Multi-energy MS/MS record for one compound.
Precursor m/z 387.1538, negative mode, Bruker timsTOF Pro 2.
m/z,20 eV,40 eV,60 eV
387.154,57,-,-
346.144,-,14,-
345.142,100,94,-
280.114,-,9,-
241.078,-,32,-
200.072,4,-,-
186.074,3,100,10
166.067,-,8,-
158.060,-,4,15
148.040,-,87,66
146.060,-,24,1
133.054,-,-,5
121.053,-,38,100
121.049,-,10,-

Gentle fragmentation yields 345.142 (C19H19F2N2O2-) as the main ion, while stronger fragmentation makes 121.053 (C7H7NO-) the main ion.
Name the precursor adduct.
[M-H]-
Fragment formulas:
345.142 C19H19F2N2O2-, 241.078 C14H10FN2O-, 186.074 C9H10F2NO-, 158.060 C10H8NO-, 148.040 C8H6NO2-, 146.060 C9H8NO-, 121.053 C7H7NO-
Which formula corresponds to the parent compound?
C21H22F2N2O3
SMILES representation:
CC(=O)N1Cc2ccccc2CC1C(=O)Nc1ccc(C)c(OCC(F)F)c1
